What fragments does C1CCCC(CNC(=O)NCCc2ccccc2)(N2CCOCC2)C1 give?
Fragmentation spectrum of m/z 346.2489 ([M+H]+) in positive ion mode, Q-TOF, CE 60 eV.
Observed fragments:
strong (>30%): 105.070 [C8H9+] 95.086 [C7H11+] 88.076 [C4H10NO+]
medium (5-30%): 112.113 [C7H14N+] 103.055 [C8H7+] 93.070 [C7H9+] 79.055 [C6H7+] 77.039 [C6H5+] 67.055 [C5H7+]
weak (<5%): 91.054 [C7H7+] 70.066 [C4H8N+]
